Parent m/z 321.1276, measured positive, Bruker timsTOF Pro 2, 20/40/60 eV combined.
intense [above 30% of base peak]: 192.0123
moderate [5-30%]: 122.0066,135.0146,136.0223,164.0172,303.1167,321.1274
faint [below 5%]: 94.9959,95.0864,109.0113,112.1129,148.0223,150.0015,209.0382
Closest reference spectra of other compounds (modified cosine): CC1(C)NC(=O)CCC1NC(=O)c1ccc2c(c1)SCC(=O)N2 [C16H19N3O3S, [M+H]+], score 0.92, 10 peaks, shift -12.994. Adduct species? [M+H]+. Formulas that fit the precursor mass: C16H20N2O3S (+2.7 ppm), C10H22F2N2O5S (-4.5 ppm), C10H23Cl2FN4O2 (+6.6 ppm), C9H17FN8O2S (+7.5 ppm); 56 CHNOPSFCl formulas within 10 ppm. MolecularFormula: C16H20N2O3S. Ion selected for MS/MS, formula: C16H21N2O3S+. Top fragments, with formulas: 303.1167 C16H19N2O2S+; 192.0123 C9H6NO2S+; 164.0172 C8H6NOS+; 136.0223 C7H6NS+; 122.0066 C6H4NS+. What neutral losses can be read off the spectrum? H2O (water) to 303.1167. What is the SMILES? c1(C(=O)NCC2CCC(C)(C)O2)ccc2c(c1)SCC(=O)N2. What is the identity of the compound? N-[(5,5-dimethyloxolan-2-yl)methyl]-3-oxo-3,4-dihydro-2H-1,4-benzothiazine-7-carboxamide.
